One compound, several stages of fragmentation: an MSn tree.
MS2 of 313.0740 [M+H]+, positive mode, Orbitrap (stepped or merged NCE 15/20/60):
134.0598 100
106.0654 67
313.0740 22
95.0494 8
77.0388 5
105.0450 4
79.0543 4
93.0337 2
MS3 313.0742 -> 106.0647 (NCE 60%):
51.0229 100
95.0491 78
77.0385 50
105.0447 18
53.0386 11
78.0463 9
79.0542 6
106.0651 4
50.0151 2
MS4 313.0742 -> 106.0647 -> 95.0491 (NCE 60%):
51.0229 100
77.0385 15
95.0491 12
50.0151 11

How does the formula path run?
C17H14ClN2O2+ -(C10H6ClNO2)-> C7H8N+
1. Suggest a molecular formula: C17H13ClN2O2
2. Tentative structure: CN(C(=O)Oc1ccnc2cc(Cl)ccc12)c1ccccc1
